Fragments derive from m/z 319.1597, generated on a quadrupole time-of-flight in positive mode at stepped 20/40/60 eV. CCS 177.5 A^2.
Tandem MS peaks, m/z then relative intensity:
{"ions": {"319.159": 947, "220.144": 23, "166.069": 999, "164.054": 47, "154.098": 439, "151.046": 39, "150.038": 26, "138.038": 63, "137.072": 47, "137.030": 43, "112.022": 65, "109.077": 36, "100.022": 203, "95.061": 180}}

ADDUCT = [M+H]+
FORMULA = C16H22N4OS
SMILES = Cc1csc(C2(NC(=O)CCc3cncn3C)CCCC2)n1
